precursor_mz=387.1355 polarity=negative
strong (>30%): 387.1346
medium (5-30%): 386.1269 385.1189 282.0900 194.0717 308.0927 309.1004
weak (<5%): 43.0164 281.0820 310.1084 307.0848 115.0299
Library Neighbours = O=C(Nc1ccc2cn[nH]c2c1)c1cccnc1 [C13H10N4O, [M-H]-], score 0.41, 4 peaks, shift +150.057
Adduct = [M-H]-
Candidate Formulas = C24H16N6 (-2.2 ppm), C11H23F3N8S2 (-2.9 ppm), C11H24N4O11 (-3.6 ppm); 63 CHNOPSFCl formulas within 5 ppm
Formula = C24H16N6
Fragments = 309.1004 C19H11N5-; 308.0927 C19H10N5-; 194.0717 C12H8N3-
Rdbe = 20
Groups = benzene ring, pyridine, imidazole
Name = Ridinilazole
Smiles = c1cc(-c2nc3ccc(-c4ccc5nc(-c6ccncc6)[nH]c5c4)cc3[nH]2)ccn1
Instrument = Orbitrap ID-X
Collision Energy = NCE 20/60/75 merged
